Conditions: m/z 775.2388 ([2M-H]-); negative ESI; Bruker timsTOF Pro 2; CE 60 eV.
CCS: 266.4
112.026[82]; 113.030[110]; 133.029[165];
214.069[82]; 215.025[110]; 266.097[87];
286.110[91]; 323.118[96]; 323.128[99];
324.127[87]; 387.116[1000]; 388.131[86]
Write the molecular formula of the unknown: C20H18F2N2O4. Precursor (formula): C40H35F4N4O8-. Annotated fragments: 387.116 C20H17F2N2O4-. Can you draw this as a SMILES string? CNC(=O)CN(Cc1ccc(C(F)F)cc1)C(=O)c1cccc2c1OC(=O)C2.
